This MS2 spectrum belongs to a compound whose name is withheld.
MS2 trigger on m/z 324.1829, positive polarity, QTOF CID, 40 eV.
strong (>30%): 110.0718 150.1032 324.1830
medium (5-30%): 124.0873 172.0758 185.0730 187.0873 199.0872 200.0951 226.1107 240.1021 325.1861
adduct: [M+H]+
neutral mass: 323.1746
precursor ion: C18H22N5O+
fragments: 199.0872 C12H11N2O+; 185.0730 C11H9N2O+; 150.1032 C8H12N3+; 124.0873 C6H10N3+; 110.0718 C5H8N3+
formula: C18H21N5O
rdbe: 11
name: 8-methoxy-4-[4-(4-methyl-4H-1,2,4-triazol-3-yl)piperidin-1-yl]quinoline
smiles: c12cccc(OC)c1nccc2N1CCC(c2nncn2C)CC1
